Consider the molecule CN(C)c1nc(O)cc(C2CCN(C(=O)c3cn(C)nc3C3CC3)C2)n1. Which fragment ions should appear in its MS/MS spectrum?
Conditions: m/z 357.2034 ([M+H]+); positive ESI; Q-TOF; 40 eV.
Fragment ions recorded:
|mass|height (%)|Ion|
|:-:|:-:|:-:|
|80.0496|9.1|C5H6N+|
|93.0448|3.6|C5H5N2+|
|93.0571|2.1|C6H7N+|
|94.0655|16.4||
|104.0505|2.1|C7H6N+|
|106.0528|2.3|C6H6N2+|
|108.0448|7.3||
|121.0766|87.2|C7H9N2+|
|149.0715|100.0|C8H9N2O+|
|151.0864|3.3|C8H11N2O+|
Collision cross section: 186.2
